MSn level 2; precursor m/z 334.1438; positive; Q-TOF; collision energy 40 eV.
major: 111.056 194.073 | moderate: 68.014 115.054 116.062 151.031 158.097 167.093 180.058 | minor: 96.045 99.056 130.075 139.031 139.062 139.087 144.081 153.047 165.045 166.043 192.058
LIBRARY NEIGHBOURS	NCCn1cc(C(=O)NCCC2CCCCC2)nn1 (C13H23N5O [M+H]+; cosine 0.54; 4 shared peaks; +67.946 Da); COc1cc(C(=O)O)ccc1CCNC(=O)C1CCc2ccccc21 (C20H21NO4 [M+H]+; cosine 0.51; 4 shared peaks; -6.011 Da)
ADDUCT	[M+H]+
CANDIDATE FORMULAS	C16H20ClN5O (+2.7 ppm), C15H25Cl2N3O (-2.8 ppm), C11H26ClFN3O3P (-5.7 ppm); 54 CHNOPSFCl formulas within 10 ppm
FORMULA	C16H20ClN5O
FRAGMENTS	194.073 C11H13ClN+; 180.058 C10H11ClN+; 167.093 C7H11N4O+; 151.031 C9H8Cl+; 111.056 C5H7N2O+
SMILES	CCn1cc(C(=O)NCCN2CCc3c(Cl)cccc3C2)nn1
